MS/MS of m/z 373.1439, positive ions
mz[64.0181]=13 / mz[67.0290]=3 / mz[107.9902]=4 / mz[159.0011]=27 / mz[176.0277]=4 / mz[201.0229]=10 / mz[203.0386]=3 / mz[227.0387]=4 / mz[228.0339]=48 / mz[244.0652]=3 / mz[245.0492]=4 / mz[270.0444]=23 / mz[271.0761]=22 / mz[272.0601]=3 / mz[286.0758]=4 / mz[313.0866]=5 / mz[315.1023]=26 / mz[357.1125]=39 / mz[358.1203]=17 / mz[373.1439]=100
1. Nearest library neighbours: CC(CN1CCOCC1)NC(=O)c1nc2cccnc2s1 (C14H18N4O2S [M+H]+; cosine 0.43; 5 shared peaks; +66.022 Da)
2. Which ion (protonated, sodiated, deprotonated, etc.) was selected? [M+H]+
3. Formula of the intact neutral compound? C17H20N6O2S
4. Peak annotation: 357.1125 C16H17N6O2S+, 315.1023 C14H15N6OS+, 271.0761 C12H11N6S+, 270.0444 C12H8N5OS+, 228.0339 C10H6N5S+
5. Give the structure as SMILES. CC(C)(O)c1cc2nc(-c3cnc(N)nc3)nc(N3CCOCC3)c2s1
6. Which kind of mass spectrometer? Orbitrap ID-X, MSn scans merged into one pseudo-MS2
7. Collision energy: NCE 20/40/60 merged
